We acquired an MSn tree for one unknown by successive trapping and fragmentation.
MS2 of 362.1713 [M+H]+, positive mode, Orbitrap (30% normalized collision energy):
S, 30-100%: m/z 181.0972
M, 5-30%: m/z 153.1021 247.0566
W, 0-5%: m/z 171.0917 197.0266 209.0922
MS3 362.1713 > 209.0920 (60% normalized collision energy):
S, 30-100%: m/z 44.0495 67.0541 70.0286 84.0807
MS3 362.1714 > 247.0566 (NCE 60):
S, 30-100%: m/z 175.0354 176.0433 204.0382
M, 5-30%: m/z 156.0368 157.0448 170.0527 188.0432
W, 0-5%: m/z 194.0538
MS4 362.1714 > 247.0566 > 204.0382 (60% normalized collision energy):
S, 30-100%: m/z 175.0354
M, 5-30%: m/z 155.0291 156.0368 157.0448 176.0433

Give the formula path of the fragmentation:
C18H24N3O5+ -(C8H11NO2)-> C10H13N2O3+
FORMULA: C18H23N3O5
SMILES: COc1ccc(NC(=O)C(C)N2C(=O)NC3(CCCC3)C2=O)cc1OC
